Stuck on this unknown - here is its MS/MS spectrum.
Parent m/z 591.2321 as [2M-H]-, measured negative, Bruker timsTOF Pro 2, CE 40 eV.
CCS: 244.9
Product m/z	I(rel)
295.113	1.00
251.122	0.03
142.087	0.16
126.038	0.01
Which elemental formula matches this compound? C14H20N2O3S. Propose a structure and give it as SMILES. Cc1ncsc1CCC(=O)N1CCC(CC(=O)O)CC1.
